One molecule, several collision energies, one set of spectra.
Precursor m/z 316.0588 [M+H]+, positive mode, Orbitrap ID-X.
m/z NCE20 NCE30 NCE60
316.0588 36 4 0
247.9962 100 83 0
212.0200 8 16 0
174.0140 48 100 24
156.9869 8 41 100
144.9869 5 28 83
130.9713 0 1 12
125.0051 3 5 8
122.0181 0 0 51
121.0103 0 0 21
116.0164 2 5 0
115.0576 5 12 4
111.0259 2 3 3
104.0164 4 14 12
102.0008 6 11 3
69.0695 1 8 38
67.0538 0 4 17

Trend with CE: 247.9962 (C9H11ClNOS2+) dominant early, 156.9869 (C7H6ClS+) dominant late.
Fragment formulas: 247.9962 C9H11ClNOS2+; 212.0200 C9H10NOS2+; 174.0140 C7H9ClNS+; 156.9869 C7H6ClS+; 144.9869 C6H6ClS+; 130.9713 C5H4ClS+; 122.0181 C7H6S+; 121.0103 C7H5S+
Formula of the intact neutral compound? C14H18ClNOS2
Suggested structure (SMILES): O=C(CSC1CCCC1)N1CCc2sc(Cl)cc2C1
